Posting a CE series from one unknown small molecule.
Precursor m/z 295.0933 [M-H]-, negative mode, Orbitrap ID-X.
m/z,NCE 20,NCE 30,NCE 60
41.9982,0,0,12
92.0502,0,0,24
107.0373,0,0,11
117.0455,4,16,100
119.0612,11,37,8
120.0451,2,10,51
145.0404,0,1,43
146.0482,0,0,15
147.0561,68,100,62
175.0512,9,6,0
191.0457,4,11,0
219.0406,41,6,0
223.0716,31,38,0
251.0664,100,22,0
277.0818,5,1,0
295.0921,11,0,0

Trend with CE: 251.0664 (C11H11N2O5-) dominant early, 117.0455 (C7H5N2-) dominant late.
{"formula": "C13H16N2O6", "smiles": "COC(=O)C(NC(=O)c1cccc(NC=O)c1O)C(C)O", "name": "N--Formylantimycic acid methyl ester"}
